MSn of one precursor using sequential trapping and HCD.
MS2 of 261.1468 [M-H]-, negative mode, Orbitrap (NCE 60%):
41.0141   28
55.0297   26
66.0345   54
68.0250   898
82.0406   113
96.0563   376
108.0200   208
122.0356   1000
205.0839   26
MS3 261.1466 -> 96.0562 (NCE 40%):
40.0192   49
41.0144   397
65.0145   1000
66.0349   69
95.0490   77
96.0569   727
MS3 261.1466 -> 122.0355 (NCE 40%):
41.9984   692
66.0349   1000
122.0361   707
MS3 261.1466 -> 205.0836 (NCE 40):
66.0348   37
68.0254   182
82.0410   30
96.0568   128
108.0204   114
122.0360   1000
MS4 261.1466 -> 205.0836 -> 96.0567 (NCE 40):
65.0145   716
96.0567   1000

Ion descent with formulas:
C12H17N6O- -(C8H11N3O)-> C4H6N3-
C12H17N6O- -(C7H13N3)-> C5H4N3O-
C12H17N6O- -(C4H8)-> C8H9N6O- -(C4H3N3O)-> C4H6N3-
{"formula": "C12H18N6O", "smiles": "c1ncnn1CC(=O)Nc1cc(C)nn1C(C)(C)C"}
